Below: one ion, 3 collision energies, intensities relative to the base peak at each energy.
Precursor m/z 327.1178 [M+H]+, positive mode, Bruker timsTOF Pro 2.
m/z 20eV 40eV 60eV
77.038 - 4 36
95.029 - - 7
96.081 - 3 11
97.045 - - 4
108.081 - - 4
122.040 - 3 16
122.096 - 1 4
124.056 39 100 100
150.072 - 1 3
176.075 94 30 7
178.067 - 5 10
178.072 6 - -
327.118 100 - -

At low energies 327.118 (C15H20FN2O3S+) dominates the spectrum; 124.056 (C7H7FN+) does so at high energies.
Fragments	176.075 C7H14NO2S+; 124.056 C7H7FN+; 122.040 C7H5FN+; 96.081 C6H10N+; 77.038 C6H5+
Formula	C15H19FN2O3S
Smiles	N1(C2CCN(c3ccccc3F)C2=O)CCCS(=O)(=O)CC1
